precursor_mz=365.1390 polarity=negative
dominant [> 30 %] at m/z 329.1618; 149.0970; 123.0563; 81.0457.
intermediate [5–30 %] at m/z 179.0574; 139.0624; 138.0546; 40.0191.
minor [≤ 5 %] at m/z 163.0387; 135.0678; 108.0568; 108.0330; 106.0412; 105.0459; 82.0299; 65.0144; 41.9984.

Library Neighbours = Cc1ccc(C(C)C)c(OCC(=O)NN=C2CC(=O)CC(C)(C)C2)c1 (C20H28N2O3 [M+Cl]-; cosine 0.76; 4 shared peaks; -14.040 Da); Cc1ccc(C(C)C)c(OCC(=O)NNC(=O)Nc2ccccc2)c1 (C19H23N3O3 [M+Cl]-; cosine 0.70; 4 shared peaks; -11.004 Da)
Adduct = [M+Cl]-
Formula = C17H22N4O3
Diagnostic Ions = 41.9984 = cyanate
Smiles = Cc1ccc(C(C)C)c(OCC(=O)NNC(=O)c2cc(C)[nH]n2)c1
Instrument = Orbitrap ID-X, MSn scans merged into one pseudo-MS2
Collision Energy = NCE 15/20/40/60 merged
